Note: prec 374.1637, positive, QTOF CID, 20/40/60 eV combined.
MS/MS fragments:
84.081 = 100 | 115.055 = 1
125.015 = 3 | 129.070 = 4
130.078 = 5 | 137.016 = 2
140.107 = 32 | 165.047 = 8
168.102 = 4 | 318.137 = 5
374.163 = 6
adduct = [M+H]+
formula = C20H24ClN3O2
groups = amide, benzene ring, piperidine, aryl chloride
smiles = CCC(=O)N1CCCCC1c1nc(C2(c3cccc(Cl)c3)CCC2)no1
